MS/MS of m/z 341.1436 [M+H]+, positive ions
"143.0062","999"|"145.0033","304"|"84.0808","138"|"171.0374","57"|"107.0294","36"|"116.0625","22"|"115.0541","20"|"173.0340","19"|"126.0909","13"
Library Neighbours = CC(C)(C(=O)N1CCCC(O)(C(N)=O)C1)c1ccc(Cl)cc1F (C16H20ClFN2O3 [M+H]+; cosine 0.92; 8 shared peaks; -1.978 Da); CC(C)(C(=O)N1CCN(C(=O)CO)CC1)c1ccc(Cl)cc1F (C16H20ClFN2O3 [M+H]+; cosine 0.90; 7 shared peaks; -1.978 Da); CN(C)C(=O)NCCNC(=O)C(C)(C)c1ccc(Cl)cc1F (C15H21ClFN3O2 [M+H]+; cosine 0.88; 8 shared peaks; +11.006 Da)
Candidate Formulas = C10H22ClFN8S (+0.7 ppm), C15H21FN4O2S (-1.8 ppm), C17H22ClFN2O2 (+2.8 ppm), C12H22F2N4O3S (-5.1 ppm); 60 CHNOPSFCl formulas within 10 ppm
Formula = C17H22ClFN2O2
Fragments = 171.0374 C9H9ClF+; 84.0808 C5H10N+
Smiles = CC(=O)NC1CCCN(C(=O)C(C)(C)c2ccc(Cl)cc2F)C1
Instrument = Bruker timsTOF Pro 2
Collision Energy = 60 eV
Ccs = 174.1
